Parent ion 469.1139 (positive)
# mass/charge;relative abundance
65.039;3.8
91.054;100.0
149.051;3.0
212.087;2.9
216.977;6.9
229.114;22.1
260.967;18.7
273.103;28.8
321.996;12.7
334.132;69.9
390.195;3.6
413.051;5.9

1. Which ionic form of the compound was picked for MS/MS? [M+H]+
2. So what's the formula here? C21H26BrFN2O4
3. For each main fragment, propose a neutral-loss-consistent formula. 334.132 C17H19FN2O4+; 260.967 C8H7BrFN2O2+; 91.054 C7H7+
4. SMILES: CC(C)(C)OC(=O)Nc1cc(Br)c(NCC(O)COCc2ccccc2)cc1F
5. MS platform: Orbitrap ID-X
6. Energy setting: NCE 20/30/60 merged
